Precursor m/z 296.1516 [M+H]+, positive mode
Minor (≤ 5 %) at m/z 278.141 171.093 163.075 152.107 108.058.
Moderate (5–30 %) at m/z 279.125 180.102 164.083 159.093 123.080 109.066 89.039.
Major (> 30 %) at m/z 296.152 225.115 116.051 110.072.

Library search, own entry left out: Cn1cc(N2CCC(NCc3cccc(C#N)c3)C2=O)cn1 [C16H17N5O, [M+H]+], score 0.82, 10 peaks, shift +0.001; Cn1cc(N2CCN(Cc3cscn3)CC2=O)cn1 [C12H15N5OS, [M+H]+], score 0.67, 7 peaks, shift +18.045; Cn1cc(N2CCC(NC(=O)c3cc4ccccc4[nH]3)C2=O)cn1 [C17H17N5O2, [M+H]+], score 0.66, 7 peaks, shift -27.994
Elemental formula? C16H17N5O
Inferred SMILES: Cn1cc(N2CCC(NCc3ccc(C#N)cc3)C2=O)cn1
Structure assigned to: 4-({[1-(1-methyl-1H-pyrazol-4-yl)-2-oxopyrrolidin-3-yl]amino}methyl)benzonitrile
MS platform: Bruker timsTOF Pro 2
Which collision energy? 20/40/60 eV combined
Collision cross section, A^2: 181.7
